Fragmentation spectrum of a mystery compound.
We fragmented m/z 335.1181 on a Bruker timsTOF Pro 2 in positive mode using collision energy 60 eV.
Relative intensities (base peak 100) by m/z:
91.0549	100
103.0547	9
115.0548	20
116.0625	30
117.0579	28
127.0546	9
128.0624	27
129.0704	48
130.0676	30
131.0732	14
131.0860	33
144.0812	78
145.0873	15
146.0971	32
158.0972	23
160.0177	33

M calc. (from [M+H]+): 335.1181 - 1.0073 = 334.1108 Da
Against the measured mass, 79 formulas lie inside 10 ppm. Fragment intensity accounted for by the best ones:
C15H15F5N2O +1.1 ppm, 100%
C10H13F3N8O2 -1.6 ppm, 100%
C13H12F2N8O +1.8 ppm, 100%
C15H18N4O3S +2.6 ppm, 100%
C20H15FN2O2 -2.8 ppm, 100%
No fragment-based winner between C15H18N4O3S and C15H15F5N2O; C15H18N4O3S is assigned (+2.6 ppm, RDBE 9).
Interpreting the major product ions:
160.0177 C4H6N3O2S+, loss of C11H13NO
146.0971 C10H12N+, loss of C5H7N3O3S
144.0812 C10H10N+, loss of C5H9N3O3S
131.0860 C10H11+, loss of C5H8N4O3S
129.0704 C10H9+, loss of C5H10N4O3S
128.0624 C10H8+, loss of C5H11N4O3S
117.0579 C8H7N+, loss of C7H12N3O3S
116.0625 C9H8+, loss of C6H11N4O3S
91.0549 C7H7+, loss of C8H12N4O3S; benzyl/tropylium
Substructures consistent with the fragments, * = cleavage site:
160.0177 *Cn1cc(S(N)(=O)=O)cn1
146.0971 *N1Cc2ccccc2CC1C
144.0812 *N1Cc2ccccc2CC1C
131.0860 *Cc1ccccc1CC(*)C
We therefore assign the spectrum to CC1Cc2ccccc2CN1C(=O)Cn1cc(S(N)(=O)=O)cn1, a compound of formula C15H18N4O3S.
